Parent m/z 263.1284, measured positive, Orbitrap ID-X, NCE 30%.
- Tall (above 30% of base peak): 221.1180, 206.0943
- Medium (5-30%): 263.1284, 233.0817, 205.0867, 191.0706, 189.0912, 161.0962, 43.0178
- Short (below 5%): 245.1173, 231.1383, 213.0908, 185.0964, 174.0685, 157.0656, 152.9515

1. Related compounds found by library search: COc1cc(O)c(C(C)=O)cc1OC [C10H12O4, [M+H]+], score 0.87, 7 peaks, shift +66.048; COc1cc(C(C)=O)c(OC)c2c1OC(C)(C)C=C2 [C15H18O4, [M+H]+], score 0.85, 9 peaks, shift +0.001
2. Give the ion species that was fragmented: [M+H]+
3. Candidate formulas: C12H19FO5 (-2.0 ppm), C8H15F5N4 (-2.2 ppm), C15H18O4 (+2.3 ppm); 6 CHNOPSFCl formulas within 5 ppm
4. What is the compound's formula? C15H18O4
5. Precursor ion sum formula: C15H19O4+
6. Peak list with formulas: 233.0817 C13H13O4+; 221.1180 C13H17O3+; 206.0943 C12H14O3+; 205.0867 C12H13O3+; 191.0706 C11H11O3+; 189.0912 C12H13O2+; 161.0962 C11H13O+; 43.0178 C2H3O+
7. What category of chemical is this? Lipids and lipid-like molecules > Prenol lipids > Terpene lactones
8. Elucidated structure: C=C1C(=O)OC2CC(C)C3=CC(=O)C(O)C3(C)CC12
9. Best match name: 1-Dehydroperuvinine
10. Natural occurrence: Parthenium tomentosum
